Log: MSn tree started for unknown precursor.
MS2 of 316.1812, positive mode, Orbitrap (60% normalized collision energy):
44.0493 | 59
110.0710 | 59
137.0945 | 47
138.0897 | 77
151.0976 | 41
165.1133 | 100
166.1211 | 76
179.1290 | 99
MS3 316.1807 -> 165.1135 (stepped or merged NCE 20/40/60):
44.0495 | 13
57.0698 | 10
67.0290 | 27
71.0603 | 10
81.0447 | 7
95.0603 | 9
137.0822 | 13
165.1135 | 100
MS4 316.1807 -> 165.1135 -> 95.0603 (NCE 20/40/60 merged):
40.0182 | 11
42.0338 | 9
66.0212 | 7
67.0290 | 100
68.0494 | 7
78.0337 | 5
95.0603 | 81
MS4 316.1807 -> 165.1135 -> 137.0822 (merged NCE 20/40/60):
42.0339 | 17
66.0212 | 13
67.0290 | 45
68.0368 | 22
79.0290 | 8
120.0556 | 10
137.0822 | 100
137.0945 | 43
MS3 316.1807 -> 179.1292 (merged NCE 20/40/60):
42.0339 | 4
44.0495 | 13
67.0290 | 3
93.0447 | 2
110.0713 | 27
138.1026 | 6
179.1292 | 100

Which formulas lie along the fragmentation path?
C13H26N5O2S+ -(C5H13NO2S)-> C8H13N4+ -(C3H6N2)-> C5H7N2+
C13H26N5O2S+ -(C5H13NO2S)-> C8H13N4+ -(C2H4)-> C6H9N4+
C13H26N5O2S+ -(C4H11NO2S)-> C9H15N4+
{"adduct": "[M+H]+", "formula": "C13H25N5O2S", "smiles": "CCCCS(=O)(=O)NCCNc1cc(NCC)nc(C)n1"}
